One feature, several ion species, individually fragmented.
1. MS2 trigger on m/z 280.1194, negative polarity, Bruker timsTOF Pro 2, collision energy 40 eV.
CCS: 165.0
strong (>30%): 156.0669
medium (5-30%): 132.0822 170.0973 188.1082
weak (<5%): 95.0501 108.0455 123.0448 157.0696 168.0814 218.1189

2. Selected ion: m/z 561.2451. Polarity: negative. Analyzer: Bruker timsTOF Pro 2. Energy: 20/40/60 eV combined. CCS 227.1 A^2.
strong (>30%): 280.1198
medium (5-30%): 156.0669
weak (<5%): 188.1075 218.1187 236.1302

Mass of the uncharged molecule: 281.1267 from 280.1194 as [M-H]-; 281.1262 from 561.2451 as [2M-H]-.
1. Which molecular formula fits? C14H19NO5
2. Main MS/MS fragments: from the [M-H]- precursor, 218.1189 C13H16NO2-, 188.1082 C12H14NO-, 170.0973 C12H12N-, 156.0669 C7H10NO3-, 132.0822 C9H10N-
3. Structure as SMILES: C1C2CCC(O2)C1C(=O)N1C(C(=O)O)CC2OCCC21
